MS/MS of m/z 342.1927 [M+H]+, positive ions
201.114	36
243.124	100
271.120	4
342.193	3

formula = C18H23N5O2
fragments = 271.120 C14H15N4O2+; 243.124 C13H15N4O+; 201.114 C11H13N4+
smiles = C1(c2cc3c(N4CCOC(C(=O)N5CCCC5)C4)nccn3n2)CC1
instrument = Orbitrap ID-X
collision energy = NCE 45
